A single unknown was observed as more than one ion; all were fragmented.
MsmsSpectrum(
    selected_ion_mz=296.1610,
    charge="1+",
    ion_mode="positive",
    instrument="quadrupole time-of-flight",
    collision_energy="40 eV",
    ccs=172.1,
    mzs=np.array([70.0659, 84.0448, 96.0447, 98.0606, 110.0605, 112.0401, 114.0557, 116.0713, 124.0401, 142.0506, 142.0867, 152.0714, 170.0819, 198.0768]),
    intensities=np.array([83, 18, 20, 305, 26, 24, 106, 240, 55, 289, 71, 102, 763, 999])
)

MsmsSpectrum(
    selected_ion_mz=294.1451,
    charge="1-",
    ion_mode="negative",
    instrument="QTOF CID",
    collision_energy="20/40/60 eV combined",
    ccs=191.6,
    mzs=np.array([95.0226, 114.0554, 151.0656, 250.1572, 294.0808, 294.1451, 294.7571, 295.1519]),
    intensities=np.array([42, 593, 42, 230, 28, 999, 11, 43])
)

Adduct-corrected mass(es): 295.1537 from 296.1610 as [M+H]+, 295.1524 from 294.1451 as [M-H]-.
- Empirical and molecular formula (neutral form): C14H21N3O4
- Major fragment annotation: from the [M-H]- precursor, 250.1572 C13H20N3O2-, 151.0656 C8H9NO2-, 114.0554 C5H8NO2-
- Molecule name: 1-[3-(3-tert-butyl-1,2,4-oxadiazol-5-yl)propanoyl]pyrrolidine-3-carboxylic acid
- Can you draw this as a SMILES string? CC(C)(C)c1noc(CCC(=O)N2CCC(C(=O)O)C2)n1
